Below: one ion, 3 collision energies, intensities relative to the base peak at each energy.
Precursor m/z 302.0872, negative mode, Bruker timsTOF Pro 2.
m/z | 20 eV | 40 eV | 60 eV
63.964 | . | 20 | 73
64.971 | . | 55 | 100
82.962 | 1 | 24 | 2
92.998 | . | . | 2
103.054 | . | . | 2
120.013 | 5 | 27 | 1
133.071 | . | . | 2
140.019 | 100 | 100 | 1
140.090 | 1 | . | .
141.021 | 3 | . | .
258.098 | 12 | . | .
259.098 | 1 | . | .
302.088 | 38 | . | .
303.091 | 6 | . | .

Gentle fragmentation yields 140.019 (C3H7FNO2S-) as the main ion, while stronger fragmentation makes 64.971 (HO2S-) the main ion.
1. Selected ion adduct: [M-H]-
2. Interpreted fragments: 258.098 C12H17FNO2S-, 140.019 C3H7FNO2S-, 120.013 C3H6NO2S-, 64.971 HO2S-, 63.964 O2S-
3. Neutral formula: C13H18FNO4S
4. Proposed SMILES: CC(C)c1ccc(C(=O)O)cc1S(=O)(=O)N(C)CCF
